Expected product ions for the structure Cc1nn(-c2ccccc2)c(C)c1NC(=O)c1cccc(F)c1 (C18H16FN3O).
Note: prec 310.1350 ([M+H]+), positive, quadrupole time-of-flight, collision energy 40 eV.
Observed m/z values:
- over 30%: 95.030,123.025
- 5 to 30%: 77.039,118.066,130.066,144.081,171.092,187.111,292.125,310.135
- up to 5%: 145.079,156.069,170.084,172.088,186.102,189.083
